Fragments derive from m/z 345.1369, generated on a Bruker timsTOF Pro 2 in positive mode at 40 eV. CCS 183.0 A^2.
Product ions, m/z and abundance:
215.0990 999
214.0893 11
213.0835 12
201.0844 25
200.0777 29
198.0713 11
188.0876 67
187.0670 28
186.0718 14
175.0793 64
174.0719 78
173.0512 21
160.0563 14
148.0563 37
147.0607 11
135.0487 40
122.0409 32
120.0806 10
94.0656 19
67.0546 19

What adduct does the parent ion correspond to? [M+H]+. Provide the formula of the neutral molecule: C17H17FN4O3. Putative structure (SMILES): COCc1nn(Cc2nn(-c3ccc(F)cc3)c3c2CCC3)c(=O)o1.
